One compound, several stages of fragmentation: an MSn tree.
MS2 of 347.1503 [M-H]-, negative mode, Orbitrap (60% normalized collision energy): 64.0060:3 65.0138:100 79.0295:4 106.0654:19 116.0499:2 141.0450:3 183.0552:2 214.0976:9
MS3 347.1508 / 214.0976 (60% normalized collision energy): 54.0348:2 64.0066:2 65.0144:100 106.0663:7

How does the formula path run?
C20H19N4O2-, minus C8H7NO gives C12H12N3O-
{"formula": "C20H20N4O2", "smiles": "Cc1ccccc1NC(=O)c1cc(C(=O)Nc2ccccc2C)n(C)n1"}
